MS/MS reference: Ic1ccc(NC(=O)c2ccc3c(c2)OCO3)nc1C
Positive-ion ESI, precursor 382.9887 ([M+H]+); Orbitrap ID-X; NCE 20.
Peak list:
382.9878|100 C14H12IN2O3+
149.0228|37 C8H5O3+
364.9772|34 C14H10IN2O2+
235.9563|3
